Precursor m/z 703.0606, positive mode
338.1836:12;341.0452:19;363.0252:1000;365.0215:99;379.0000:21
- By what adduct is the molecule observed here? [2M+Na]+
- Mass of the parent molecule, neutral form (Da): 340.0352
- Elemental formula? C14H13FN2O3S2
- Instrument: Bruker timsTOF Pro 2
- CE: 40 eV
- CCS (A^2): 240.8
